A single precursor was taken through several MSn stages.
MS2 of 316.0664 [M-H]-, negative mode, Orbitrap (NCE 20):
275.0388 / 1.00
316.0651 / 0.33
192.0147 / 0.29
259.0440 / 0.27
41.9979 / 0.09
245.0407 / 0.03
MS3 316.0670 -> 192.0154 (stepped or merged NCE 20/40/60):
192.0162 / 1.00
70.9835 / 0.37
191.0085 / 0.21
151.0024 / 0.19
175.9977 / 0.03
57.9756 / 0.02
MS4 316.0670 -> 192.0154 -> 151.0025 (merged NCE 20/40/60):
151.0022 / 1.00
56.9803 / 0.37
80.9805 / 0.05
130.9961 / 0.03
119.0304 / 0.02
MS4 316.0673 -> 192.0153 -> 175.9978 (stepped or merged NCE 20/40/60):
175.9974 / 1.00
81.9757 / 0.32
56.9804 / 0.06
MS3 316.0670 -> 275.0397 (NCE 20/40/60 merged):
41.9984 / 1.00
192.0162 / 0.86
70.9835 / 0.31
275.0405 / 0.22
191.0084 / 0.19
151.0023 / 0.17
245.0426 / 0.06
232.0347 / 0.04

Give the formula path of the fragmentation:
C14H11FN5OS- -(C5H6N3O)-> C9H5FN2S- -(CHN2)-> C8H4FS-
C14H11FN5OS- -(C5H6N3O)-> C9H5FN2S- -(H2N)-> C9H3FNS-
C14H11FN5OS- -(C2H3N)-> C12H8FN4OS-
- Anyone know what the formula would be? C14H12FN5OS
- Compound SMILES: CC(=NNc1nc(-c2ccc(F)cc2)cs1)c1nonc1C
